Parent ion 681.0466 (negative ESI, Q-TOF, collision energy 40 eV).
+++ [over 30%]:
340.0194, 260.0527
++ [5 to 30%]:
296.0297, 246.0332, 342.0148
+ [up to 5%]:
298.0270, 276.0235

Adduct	[2M-H]-
Formula	C15H10ClF2NO4
Smiles	N(C(=O)c1cccc(OC(F)F)c1)c1ccc(Cl)c(C(=O)O)c1
Name	2-chloro-5-[3-(difluoromethoxy)benzamido]benzoic acid
